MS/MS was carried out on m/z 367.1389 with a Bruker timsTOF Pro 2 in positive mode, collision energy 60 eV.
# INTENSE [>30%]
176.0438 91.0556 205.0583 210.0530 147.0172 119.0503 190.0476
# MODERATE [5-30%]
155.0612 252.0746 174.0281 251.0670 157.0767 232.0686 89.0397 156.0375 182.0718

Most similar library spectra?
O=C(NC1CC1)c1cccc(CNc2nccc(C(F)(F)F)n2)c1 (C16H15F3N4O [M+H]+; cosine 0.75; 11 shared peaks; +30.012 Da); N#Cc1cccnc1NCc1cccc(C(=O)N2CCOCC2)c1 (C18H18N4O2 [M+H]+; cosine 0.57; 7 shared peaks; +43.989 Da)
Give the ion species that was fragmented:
[M+H]+
Monoisotopic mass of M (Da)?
366.1304
Predicted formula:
C17H17F3N4O2
Which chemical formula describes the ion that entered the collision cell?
C17H18F3N4O2+
Top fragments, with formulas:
252.0746 C12H9F3N3+; 232.0686 C12H8F2N3+; 182.0718 C11H8N3+; 176.0438 C6H5F3N3+; 174.0281 C6H3F3N3+; 147.0172 C5H2F3N2+
What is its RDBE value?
10
Elucidated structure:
O=C(c1cccc(CNc2nccc(C(F)(F)F)n2)c1)N1CCOCC1
